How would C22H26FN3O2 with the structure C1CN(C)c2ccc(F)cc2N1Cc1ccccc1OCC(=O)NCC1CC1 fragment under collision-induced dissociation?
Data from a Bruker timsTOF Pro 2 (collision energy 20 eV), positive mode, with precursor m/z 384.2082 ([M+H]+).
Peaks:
s [over 30%]:
166.0907 [C9H11FN2+] / 218.1185 [C13H16NO2+] / 384.2088 [C22H27FN3O2+]
m [5 to 30%]:
164.0716 [C9H10NO2+] / 165.0823 [C9H10FN2+]
w [up to 5%]:
179.0989 [C10H12FN2+]
